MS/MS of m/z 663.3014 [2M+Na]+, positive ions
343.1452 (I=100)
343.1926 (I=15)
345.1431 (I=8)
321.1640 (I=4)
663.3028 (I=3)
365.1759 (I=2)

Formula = C17H24N2O2S
Instrument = Bruker timsTOF Pro 2
Collision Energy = 20 eV
Ccs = 258.5
